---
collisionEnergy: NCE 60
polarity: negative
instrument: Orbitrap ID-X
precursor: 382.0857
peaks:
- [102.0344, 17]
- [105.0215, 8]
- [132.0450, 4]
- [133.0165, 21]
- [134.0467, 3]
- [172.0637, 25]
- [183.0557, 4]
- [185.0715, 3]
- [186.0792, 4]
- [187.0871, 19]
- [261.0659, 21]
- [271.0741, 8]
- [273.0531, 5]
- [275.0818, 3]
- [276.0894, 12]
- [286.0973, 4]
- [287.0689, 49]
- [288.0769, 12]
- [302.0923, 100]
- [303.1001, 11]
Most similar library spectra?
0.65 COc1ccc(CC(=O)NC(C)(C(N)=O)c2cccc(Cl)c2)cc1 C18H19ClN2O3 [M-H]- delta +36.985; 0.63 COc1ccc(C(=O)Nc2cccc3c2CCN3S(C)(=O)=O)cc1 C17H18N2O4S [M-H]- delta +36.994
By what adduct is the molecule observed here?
[M-H]-
Calculate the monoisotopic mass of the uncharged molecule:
383.0940
Suggest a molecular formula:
C19H17N3O4S
Assigned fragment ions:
187.0871 C11H11N2O-, 185.0715 C11H9N2O-, 132.0450 C8H6NO-, 102.0344 C7H4N-
Identify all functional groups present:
methoxy, aniline nitrogen, nitrile, sulfonamide, benzene ring, pyridine
Structural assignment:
COc1cc(C#N)ccc1S(=O)(=O)Nc1ccc2c(c1)cc(C)c(=O)n2C
What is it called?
NI-57
